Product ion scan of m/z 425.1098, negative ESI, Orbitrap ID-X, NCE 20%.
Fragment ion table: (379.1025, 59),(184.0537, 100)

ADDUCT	[M+HCOO]-
CANDIDATE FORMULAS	C17H18F2N4O2S (-0.7 ppm), C17H24ClF2O3P (-1.0 ppm), C12H18F6N4OS (+2.8 ppm); 74 CHNOPSFCl formulas within 5 ppm
FORMULA	C17H18F2N4O2S
